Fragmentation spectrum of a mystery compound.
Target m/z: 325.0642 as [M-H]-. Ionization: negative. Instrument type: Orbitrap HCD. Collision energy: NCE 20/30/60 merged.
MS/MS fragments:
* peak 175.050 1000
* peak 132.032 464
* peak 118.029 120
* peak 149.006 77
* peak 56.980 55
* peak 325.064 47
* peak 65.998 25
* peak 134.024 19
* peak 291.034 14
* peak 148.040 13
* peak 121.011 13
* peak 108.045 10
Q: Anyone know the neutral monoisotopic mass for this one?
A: 326.0725
Q: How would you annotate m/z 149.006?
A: C8H5OS-
Q: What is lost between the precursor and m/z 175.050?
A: C8H6OS
Q: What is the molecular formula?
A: C17H14N2O3S
Q: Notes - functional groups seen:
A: alcohol, aniline nitrogen, benzene ring, furan, thiophene
Q: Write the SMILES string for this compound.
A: OC(CNc1nc2ccccc2o1)c1ccc(-c2ccco2)s1
